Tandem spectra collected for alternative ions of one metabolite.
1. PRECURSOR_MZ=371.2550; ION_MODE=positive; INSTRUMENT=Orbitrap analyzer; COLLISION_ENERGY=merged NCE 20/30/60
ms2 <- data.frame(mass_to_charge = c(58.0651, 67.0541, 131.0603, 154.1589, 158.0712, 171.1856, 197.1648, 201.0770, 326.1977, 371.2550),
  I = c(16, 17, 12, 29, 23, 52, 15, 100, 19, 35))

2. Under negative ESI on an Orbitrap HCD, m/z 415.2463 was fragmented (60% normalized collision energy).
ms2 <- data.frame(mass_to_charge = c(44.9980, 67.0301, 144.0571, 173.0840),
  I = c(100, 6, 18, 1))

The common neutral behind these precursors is 370.2477 from 371.2550 as [M+H]+; 370.2481 from 415.2463 as [M+HCOO]-.
1. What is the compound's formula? C20H30N6O
2. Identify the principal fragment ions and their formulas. from the [M+H]+ precursor, 326.1977 C18H24N5O+; 201.0770 C10H9N4O+; 171.1856 C10H23N2+; 158.0712 C9H8N3+; 154.1589 C10H20N+
3. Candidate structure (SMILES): CN(C)C(CNC(=O)NCc1ccc(-n2ccnc2)nc1)C1CCCCC1
